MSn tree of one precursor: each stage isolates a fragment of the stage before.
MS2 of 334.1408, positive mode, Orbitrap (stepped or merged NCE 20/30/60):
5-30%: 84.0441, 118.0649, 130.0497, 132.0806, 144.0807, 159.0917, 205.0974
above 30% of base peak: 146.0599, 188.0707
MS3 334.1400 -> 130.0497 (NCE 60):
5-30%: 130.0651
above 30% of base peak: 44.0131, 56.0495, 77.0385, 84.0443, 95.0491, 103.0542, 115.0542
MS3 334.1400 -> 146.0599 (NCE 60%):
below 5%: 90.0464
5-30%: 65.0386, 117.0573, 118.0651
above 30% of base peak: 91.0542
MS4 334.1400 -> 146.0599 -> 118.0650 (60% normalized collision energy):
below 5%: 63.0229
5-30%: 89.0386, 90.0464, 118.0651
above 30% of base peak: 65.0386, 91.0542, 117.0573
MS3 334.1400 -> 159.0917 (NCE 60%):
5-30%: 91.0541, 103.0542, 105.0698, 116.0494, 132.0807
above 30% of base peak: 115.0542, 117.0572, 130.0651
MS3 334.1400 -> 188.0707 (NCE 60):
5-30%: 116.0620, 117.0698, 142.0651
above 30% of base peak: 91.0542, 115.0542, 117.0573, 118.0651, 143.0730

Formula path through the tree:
C16H20N3O5+ -(C11H12N2O2)-> C5H8NO3+
C16H20N3O5+ -(C6H9NO5)-> C10H11N2+
C16H20N3O5+ -(C5H10N2O3)-> C11H10NO2+
Q: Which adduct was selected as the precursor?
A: [M+H]+
Q: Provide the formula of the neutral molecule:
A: C16H19N3O5
Q: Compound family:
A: Amino acids, peptides, and analogues
Q: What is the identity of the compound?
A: Bestim
Q: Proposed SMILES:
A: NC(CCC(=O)NC(Cc1c[nH]c2ccccc12)C(=O)O)C(=O)O
